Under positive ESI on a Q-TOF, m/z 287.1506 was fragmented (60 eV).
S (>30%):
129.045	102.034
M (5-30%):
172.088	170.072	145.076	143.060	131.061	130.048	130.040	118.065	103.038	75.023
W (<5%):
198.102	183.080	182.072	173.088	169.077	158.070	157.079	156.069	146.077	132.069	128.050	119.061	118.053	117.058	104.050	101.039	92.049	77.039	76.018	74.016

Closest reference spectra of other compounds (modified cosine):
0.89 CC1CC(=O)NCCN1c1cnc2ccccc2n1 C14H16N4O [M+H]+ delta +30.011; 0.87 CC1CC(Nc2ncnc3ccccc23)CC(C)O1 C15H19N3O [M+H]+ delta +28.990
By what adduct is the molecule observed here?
[M+H]+
What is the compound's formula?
C15H18N4O2
Diagnostic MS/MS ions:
77.039 = phenyl
Functional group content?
ester; methoxy; tertiary amine; benzene ring; piperazine
Give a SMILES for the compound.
COC(=O)CN1CCN(c2cnc3ccccc3n2)CC1
